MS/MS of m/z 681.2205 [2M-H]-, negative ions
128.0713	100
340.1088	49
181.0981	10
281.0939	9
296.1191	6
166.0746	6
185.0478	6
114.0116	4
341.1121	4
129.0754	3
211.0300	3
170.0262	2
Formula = C15H20ClN3O4
Smiles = CN(CC(=O)N1CCC(C(=O)O)CC1)C(=O)c1cc(Cl)cn1C
Instrument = Bruker timsTOF Pro 2
Collision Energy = 60 eV
Ccs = 255.9
